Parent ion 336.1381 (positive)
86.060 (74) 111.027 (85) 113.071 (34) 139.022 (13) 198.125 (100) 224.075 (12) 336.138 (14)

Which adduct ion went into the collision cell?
[M+H]+
Possible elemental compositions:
C16H21N3O3S (+1.4 ppm), C19H17F4N (+3.3 ppm), C8H17F4N7O3 (-6.2 ppm); 57 CHNOPSFCl formulas within 10 ppm
Chemical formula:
C16H21N3O3S
Proposed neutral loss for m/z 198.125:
C7H6OS
Record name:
1-{3-[5-(propan-2-yl)-1,3,4-oxadiazol-2-yl]morpholin-4-yl}-2-(thiophen-2-yl)propan-1-one
What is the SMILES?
CC(C)c1nnc(C2COCCN2C(=O)C(C)c2cccs2)o1
Instrument:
Bruker timsTOF Pro 2
Energy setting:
20 eV
CCS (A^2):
177.4
